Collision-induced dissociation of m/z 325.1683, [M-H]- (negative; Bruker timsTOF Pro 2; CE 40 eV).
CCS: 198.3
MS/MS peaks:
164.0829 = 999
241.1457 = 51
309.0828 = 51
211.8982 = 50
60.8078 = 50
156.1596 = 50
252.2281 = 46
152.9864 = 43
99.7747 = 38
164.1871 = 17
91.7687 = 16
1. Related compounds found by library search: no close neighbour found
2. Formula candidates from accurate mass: C13H25F3N4S (+1.1 ppm), C18H22N4O2 (+4.0 ppm), C14H27FO7 (+4.6 ppm); 31 CHNOPSFCl formulas within 10 ppm
3. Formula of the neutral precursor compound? C18H22N4O2
4. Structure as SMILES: c1cccc(C(C)(C)NC(=O)Nc2ccnc(C(=O)N(C)C)c2)c1
5. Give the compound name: N,N-dimethyl-4-{[(2-phenylpropan-2-yl)carbamoyl]amino}pyridine-2-carboxamide
